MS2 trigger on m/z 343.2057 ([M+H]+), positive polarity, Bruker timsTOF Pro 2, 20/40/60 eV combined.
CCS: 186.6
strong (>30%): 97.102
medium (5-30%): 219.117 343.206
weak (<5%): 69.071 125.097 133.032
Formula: C17H30N2O3S
Smiles: C1CC(N2CCN(C(=O)C3(CC)CCCC3)CC2)CCS1(=O)=O
